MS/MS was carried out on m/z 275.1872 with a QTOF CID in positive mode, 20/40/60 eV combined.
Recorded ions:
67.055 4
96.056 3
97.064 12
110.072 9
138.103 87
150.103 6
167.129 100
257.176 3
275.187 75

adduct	[M+H]+
formula	C15H22N4O
smiles	Cn1cnnc1C1CCCN(C(=O)CC2C=CCC2)C1
